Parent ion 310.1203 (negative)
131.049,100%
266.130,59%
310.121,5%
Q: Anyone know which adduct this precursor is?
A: [M-H]-
Q: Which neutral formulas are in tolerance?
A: C8H19FN7O3P (+1.5 ppm), C17H17N3O3 (+1.9 ppm), C13H23ClFNO4 (-7.7 ppm); 37 CHNOPSFCl formulas within 10 ppm
Q: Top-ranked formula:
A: C17H17N3O3
Q: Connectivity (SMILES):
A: COCc1cccc(CNc2ccc3[nH]nc(C(=O)O)c3c2)c1
Q: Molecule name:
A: 5-({[3-(methoxymethyl)phenyl]methyl}amino)-1H-indazole-3-carboxylic acid
Q: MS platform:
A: Bruker timsTOF Pro 2
Q: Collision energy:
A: stepped 20/40/60 eV
Q: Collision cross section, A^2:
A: 174.8
